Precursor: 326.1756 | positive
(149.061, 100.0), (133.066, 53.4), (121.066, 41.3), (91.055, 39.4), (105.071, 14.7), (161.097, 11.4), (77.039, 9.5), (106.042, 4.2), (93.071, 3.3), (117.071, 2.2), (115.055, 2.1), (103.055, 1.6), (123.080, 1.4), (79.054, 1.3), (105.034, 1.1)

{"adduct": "[M+H]+", "formula": "C20H23NO3", "precursor_ion": "C20H24NO3+", "smiles": "CCOc1cccc(C2CC2NC(=O)c2ccc(C)c(OC)c2)c1", "instrument": "Bruker timsTOF Pro 2", "collision_energy": "40 eV", "ccs": "179.5"}
